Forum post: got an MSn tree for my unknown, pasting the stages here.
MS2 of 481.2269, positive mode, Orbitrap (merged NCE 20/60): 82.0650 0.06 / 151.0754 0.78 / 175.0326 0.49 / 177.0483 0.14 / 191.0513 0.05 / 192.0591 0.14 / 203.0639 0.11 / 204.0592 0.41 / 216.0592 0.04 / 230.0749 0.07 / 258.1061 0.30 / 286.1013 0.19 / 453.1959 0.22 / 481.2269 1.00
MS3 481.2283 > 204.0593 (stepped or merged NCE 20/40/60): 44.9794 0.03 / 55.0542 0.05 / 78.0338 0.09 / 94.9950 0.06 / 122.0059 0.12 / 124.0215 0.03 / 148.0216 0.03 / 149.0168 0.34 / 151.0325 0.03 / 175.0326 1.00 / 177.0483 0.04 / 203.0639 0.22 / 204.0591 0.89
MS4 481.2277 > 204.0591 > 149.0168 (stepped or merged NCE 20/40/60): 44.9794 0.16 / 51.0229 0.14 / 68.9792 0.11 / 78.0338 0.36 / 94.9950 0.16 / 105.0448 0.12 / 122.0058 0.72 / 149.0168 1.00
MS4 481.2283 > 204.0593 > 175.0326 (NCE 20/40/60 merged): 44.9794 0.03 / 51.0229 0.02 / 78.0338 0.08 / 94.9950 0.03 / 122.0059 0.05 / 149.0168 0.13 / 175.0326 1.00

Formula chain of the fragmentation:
C26H33N4O3S+ -(C16H23NO3)-> C10H10N3S+ -(C3H5N)-> C7H5N2S+
C26H33N4O3S+ -(C16H23NO3)-> C10H10N3S+ -(CH3N)-> C9H7N2S+
How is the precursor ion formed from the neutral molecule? [M+H]+. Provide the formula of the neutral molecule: C26H32N4O3S. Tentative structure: O(C)c1cc(CNC(=O)C2CCN(c3nc(C4CCC4)nc4csc(C)c34)CC2)cc(OC)c1. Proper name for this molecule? 1-{2-CYCLOBUTYL-5-METHYLTHIENO[3,4-D]PYRIMIDIN-4-YL}-N-[(3,5-DIMETHOXYPHENYL)METHYL]PIPERIDINE-4-CARBOXAMIDE.
